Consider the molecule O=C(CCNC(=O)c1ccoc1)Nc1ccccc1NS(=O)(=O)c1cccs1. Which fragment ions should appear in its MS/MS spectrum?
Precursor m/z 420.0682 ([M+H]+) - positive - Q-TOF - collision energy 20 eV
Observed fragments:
**major, above 30% of base peak** 166.051 [C8H8NO3+]
**moderate, 5-30%** 124.040 [C6H6NO2+], 255.026
**minor, below 5%** 95.013 [C5H3O2+], 420.069 [C18H18N3O5S2+]
Ion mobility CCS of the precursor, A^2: 193.7
